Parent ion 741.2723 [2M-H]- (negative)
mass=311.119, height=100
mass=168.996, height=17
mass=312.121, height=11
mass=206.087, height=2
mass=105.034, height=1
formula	C17H25NO6S
smiles	c1(OC)ccc(CC(=O)O)cc1S(=O)(=O)N(C)C1CCC(OC)CC1
name	2-{4-methoxy-3-[(4-methoxycyclohexyl)(methyl)sulfamoyl]phenyl}acetic acid
instrument	Bruker timsTOF Pro 2
collision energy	60 eV
ccs	257.4
